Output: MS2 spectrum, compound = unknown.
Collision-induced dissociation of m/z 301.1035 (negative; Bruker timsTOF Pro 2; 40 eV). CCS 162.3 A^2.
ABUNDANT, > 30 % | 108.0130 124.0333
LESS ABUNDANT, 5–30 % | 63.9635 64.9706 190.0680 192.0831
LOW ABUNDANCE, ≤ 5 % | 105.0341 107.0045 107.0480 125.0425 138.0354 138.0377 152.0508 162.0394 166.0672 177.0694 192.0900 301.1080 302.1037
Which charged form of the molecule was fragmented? [M-H]-
State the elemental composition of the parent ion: C13H18FN2O3S-
MS2 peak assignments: 192.0831 C11H11FNO-, 124.0333 C7H5FO-, 108.0130 C2H6NO2S-, 64.9706 HO2S-, 63.9635 O2S-
Q: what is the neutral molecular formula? C13H19FN2O3S
Functional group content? phenol, tertiary amine, sulfonamide, benzene ring, pyrrolidine, aryl fluoride
Output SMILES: CCNS(=O)(=O)C1CCN(Cc2cc(O)cc(F)c2)C1
